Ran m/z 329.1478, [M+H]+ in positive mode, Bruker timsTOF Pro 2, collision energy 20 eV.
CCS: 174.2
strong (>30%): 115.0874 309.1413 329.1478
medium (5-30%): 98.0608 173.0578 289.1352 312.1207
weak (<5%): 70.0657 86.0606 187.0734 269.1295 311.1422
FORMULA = C16H19F3N2O2
FRAGMENTS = 309.1413 C16H19F2N2O2+; 115.0874 C5H11N2O+; 98.0608 C5H8NO+
SMILES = CC(CC(=O)N1CCC(C(N)=O)C1)c1ccc(C(F)(F)F)cc1
